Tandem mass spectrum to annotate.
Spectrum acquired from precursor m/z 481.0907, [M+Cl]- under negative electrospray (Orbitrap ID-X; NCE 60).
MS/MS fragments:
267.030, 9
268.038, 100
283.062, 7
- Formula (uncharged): C22H22O10
- Structure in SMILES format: COc1c(OC2OC(CO)C(O)C(O)C2O)cc2oc(-c3ccccc3)cc(=O)c2c1O
- What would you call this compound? Oroxylin 7-O-glucoside
